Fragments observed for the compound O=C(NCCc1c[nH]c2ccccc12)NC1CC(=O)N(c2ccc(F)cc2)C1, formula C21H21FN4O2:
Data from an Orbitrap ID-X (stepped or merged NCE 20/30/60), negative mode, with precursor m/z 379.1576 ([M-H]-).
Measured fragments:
big peaks (30-100%): 176.051; 202.098; 159.092 | mid-size peaks (5-30%): 59.024; 41.998
